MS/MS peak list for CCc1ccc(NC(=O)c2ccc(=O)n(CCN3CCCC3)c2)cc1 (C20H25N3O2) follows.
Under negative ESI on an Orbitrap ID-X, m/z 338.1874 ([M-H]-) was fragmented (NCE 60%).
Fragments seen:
41.9980	8
80.0500	3
92.0500	14
94.0293	100
107.0371	3
120.0449	22
191.1184	3
241.0975	6
